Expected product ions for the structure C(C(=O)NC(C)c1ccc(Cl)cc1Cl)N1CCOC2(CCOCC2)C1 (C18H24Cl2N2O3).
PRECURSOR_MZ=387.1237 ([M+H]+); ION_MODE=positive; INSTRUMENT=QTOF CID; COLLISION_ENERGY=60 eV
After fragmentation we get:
72.045;4%(C3H6NO+) 74.060;3%(C3H8NO+) 82.065;3%(C5H8N+) 97.065;14%(C6H9O+) 101.039;24%(C8H5+) 101.072;3%(C4H9N2O+) 102.047;42%(C8H6+) 110.060;5%(C6H8NO+) 110.097;5%(C7H12N+) 124.077;4%(C7H10NO+) 125.084;16%(C7H11NO+) 126.092;4%(C7H12NO+) 137.016;83%(C8H6Cl+) 140.108;5%(C8H14NO+) 155.095;4%(C8H13NO2+) 170.119;19%(C9H16NO2+) 172.993;100%(C8H7Cl2+)
